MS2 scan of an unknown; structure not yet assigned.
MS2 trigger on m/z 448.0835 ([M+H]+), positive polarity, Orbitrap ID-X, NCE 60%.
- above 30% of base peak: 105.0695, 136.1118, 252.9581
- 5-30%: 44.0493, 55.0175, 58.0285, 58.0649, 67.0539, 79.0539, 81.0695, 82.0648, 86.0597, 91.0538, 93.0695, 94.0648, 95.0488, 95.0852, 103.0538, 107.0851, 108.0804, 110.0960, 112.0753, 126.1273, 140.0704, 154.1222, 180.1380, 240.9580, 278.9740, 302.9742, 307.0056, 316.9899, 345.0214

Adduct [M+H]+ -> M = 448.0835 - 1.0073 = 447.0762 Da
Allowing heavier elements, C18H21BrF3N3O2 fits at -1.6 ppm (RDBE 8).
The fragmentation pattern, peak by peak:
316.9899 C12H9BrF3N2+, loss of C6H13NO2
252.9581 C7H5BrF3N2+, loss of C11H17NO2
240.9580 C6H5BrF3N2+, loss of C12H17NO2
136.1118 C9H14N+, loss of C9H8BrF3N2O2
108.0804 C7H10N+, loss of C11H12BrF3N2O2
105.0695 C8H9+, loss of C10H13BrF3N3O2
79.0539 C6H7+, loss of C12H15BrF3N3O2
67.0539 C5H7+, loss of C13H15BrF3N3O2
58.0649 C3H8N+, loss of C15H14BrF3N2O2
Annotation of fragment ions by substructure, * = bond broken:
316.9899 *CC1CCC(C*)N1c1ncc(C(F)(F)F)cc1Br
240.9580 *N(*)c1ncc(C(F)(F)F)cc1Br
Output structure CC1OC2(CC3CCC(C2)N3c2ncc(C(F)(F)F)cc2Br)CN(C)C1=O, formula C18H21BrF3N3O2.
